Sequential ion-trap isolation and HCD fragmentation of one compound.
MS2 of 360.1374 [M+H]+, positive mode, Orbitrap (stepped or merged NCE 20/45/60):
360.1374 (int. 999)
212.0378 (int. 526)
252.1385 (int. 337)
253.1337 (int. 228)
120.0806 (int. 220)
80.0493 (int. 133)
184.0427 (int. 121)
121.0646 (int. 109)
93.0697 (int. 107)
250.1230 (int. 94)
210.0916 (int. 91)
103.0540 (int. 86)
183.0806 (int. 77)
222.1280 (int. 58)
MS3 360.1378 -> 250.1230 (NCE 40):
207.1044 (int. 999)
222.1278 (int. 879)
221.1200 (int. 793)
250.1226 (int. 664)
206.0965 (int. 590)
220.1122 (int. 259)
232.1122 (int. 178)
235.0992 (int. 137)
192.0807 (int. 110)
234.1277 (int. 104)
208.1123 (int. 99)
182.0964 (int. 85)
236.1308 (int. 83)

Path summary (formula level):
C18H22N3O3S+ -(CH6N2O2S)-> C17H16NO+
formula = C18H21N3O3S
smiles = Cc1cc(S(N)(=O)=O)cc(C(=O)N2CCCC2c2ccncc2)c1C
